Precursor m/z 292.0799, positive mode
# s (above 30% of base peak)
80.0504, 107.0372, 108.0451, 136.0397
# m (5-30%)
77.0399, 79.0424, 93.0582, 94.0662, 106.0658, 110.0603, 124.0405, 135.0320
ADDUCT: [M+H]+
CANDIDATE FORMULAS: C7H18FN3O4S2 (+1.2 ppm), C12H12F3NO4 (+2.7 ppm), C9H14ClN5O4 (-2.8 ppm), C14H13NO6 (-5.7 ppm); 44 CHNOPSFCl formulas within 10 ppm
FORMULA: C12H12F3NO4
PRECURSOR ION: C12H13F3NO4+
FRAGMENTS: 136.0397 C7H6NO2+; 135.0320 C7H5NO2+
RDBE: 6
NAME: methyl 4-acetamido-3-(2,2,2-trifluoroethoxy)benzoate
SMILES: COC(=O)c1ccc(NC(C)=O)c(OCC(F)(F)F)c1
INSTRUMENT: Bruker timsTOF Pro 2
COLLISION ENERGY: 60 eV
CCS: 161.1
